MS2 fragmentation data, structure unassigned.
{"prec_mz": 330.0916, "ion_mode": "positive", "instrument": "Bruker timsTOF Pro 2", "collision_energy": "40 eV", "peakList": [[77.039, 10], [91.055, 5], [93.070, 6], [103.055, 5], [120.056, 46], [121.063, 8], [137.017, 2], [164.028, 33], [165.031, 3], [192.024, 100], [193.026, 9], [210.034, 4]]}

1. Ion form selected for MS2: [M+H]+
2. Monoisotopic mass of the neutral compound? 329.0834
3. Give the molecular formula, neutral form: C16H15N3O3S
4. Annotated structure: Cn1cc(-c2nc(C(=O)OCCOc3ccccc3)cs2)cn1
5. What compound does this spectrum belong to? 2-phenoxyethyl 2-(1-methyl-1H-pyrazol-4-yl)-1,3-thiazole-4-carboxylate
